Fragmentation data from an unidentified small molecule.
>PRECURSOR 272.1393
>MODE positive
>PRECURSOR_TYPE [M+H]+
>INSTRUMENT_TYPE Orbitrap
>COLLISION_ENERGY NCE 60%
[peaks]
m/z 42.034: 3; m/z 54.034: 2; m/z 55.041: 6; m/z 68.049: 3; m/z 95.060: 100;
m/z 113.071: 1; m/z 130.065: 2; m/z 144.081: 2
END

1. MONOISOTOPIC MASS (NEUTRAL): 271.1321
2. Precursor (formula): C15H18N3O2+
3. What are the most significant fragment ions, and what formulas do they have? 95.060 C5H7N2+; 68.049 C4H6N+; 55.041 C3H5N+; 42.034 C2H4N+
4. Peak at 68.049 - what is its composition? C4H6N+
5. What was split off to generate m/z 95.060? C10H11NO2
6. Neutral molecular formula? C15H17N3O2
7. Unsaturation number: 9
8. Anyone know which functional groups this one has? carboxylic acid, aniline nitrogen, benzene ring, pyrazole
9. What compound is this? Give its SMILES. c1cc(CN2CCC(C(=O)O)c3ccccc32)nn1C
